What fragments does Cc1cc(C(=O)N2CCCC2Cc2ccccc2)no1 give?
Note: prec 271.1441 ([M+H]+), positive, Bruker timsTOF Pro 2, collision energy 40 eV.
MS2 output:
91.054/97 C7H7+; 96.045/3 C5H6NO+; 105.070/7 C8H9+; 110.024/100 C5H4NO2+; 115.055/7 C9H7+;
117.070/23 C9H9+; 128.062/3 C10H8+; 129.070/2 C10H9+; 130.078/7 C10H10+; 139.050/2 C6H7N2O2+;
143.086/3 C11H11+; 145.102/10 C11H13+
Ion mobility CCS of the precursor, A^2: 158.6
